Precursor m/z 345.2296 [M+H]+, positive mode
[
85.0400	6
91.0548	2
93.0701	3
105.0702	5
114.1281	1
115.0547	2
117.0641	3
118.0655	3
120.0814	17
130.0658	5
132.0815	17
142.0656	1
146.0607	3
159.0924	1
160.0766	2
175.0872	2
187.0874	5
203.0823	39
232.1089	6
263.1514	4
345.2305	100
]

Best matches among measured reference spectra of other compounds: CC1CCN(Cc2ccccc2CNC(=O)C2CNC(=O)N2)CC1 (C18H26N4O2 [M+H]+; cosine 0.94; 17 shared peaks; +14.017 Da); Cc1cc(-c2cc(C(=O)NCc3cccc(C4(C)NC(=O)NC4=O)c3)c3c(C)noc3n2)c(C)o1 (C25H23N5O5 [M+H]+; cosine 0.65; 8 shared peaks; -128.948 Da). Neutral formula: C19H28N4O2. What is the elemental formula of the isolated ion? C19H29N4O2+. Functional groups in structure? amide, tertiary amine, urea, benzene ring. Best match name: N-[(2-{[cyclohexyl(methyl)amino]methyl}phenyl)methyl]-2-oxoimidazolidine-4-carboxamide. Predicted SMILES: C1(C(=O)NCc2ccccc2CN(C)C2CCCCC2)CNC(=O)N1. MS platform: Bruker timsTOF Pro 2. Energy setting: stepped 20/40/60 eV. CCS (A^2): 186.7.
